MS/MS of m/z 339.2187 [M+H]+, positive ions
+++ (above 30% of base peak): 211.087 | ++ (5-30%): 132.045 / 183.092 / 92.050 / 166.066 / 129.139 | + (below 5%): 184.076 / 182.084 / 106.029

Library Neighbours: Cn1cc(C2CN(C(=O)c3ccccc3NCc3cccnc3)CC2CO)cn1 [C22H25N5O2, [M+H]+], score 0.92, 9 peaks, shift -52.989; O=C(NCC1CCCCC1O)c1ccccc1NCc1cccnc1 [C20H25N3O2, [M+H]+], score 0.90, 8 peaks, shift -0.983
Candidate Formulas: C17H35FOS2 (+0.3 ppm), C20H26N4O (+2.3 ppm), C16H34O5S (-3.8 ppm), C19H30O5 (+6.2 ppm), C16H32ClFN2O2 (-6.5 ppm); 24 CHNOPSFCl formulas within 10 ppm
Formula: C20H26N4O
Fragments: 211.087 C13H11N2O+, 184.076 C12H10NO+, 183.092 C12H11N2+, 182.084 C12H10N2+, 166.066 C12H8N+, 132.045 C8H6NO+, 129.139 C7H17N2+, 92.050 C6H6N+
Groups: amide; tertiary amine; aniline nitrogen; benzene ring; pyridine; piperazine
Smiles: CC(C)N1CCN(C(=O)c2ccccc2NCc2cccnc2)CC1
Name: 2-[4-(propan-2-yl)piperazine-1-carbonyl]-N-[(pyridin-3-yl)methyl]aniline
Instrument: Bruker timsTOF Pro 2
Collision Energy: 40 eV
Ccs: 174.7
